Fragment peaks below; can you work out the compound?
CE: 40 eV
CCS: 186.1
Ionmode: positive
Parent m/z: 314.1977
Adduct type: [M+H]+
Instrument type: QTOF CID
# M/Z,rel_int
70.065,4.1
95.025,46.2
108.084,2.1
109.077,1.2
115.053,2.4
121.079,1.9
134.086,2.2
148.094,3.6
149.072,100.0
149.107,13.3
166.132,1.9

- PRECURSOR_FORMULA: C17H24N5O+
- Propose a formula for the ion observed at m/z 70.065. C4H8N+
- Molecular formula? C17H23N5O
- Predicted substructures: amide; pyrrolidine; pyrazole
- Compound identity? 4-[1-(1-cyclobutyl-1H-pyrazole-4-carbonyl)pyrrolidin-2-yl]-1,3-dimethyl-1H-pyrazole
- SMILES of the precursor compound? Cc1nn(C)cc1C1CCCN1C(=O)c1cnn(C2CCC2)c1
